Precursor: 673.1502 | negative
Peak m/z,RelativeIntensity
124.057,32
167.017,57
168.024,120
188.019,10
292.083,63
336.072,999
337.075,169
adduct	[2M-H]-
neutral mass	337.0784
formula	C16H16FNO4S
smiles	c1c(C)ccc(F)c1NS(=O)(=O)c1ccc(CCC(=O)O)cc1
name	3-{4-[(2-fluoro-5-methylphenyl)sulfamoyl]phenyl}propanoic acid
instrument	Bruker timsTOF Pro 2
collision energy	stepped 20/40/60 eV
ccs	234.2
